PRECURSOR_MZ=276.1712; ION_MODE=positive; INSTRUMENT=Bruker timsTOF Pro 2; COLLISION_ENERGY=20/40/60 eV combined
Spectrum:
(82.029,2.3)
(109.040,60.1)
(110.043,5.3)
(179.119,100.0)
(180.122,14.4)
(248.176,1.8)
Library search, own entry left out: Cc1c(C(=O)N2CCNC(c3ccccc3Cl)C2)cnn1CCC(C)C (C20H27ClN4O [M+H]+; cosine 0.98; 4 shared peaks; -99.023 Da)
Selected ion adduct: [M+H-NH3]+
What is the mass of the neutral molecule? 292.1899
Which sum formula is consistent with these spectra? C15H24N4O2
Tentative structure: Cc1c(C(=O)N2CCCC2C(N)=O)cnn1CCC(C)C
